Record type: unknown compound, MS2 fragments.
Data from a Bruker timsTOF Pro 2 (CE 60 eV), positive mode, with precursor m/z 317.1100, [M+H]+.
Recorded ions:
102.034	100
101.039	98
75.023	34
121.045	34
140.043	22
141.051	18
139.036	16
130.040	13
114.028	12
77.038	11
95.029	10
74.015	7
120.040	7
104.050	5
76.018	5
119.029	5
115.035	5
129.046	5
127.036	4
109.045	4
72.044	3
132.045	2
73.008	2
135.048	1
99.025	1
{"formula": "C17H14F2N2O2", "rdbe": "11", "smiles": "O(CC(=O)NCCc1cc(F)cc(F)c1)c1ccc(C#N)cc1"}
